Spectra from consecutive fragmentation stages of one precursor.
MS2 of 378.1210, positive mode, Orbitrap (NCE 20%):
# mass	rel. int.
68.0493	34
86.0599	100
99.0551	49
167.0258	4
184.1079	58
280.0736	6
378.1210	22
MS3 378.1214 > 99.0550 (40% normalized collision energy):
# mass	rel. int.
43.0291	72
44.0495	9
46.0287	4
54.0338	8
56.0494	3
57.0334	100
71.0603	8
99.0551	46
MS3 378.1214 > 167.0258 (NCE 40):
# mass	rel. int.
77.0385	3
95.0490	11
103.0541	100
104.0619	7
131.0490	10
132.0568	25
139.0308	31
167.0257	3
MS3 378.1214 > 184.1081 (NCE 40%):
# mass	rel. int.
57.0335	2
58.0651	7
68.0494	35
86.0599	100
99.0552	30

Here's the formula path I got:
C18H21ClN3O4+ -(C14H14ClNO3)-> C4H7N2O+
C18H21ClN3O4+ -(C9H13N3O3)-> C9H8ClO+
C18H21ClN3O4+ -(C10H7ClO2)-> C8H14N3O2+
Adduct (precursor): [M+H]+. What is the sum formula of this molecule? C18H20ClN3O4. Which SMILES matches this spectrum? CCc1nnc(C2CC(O)CN2C(=O)C2COc3ccc(Cl)cc3C2)o1.
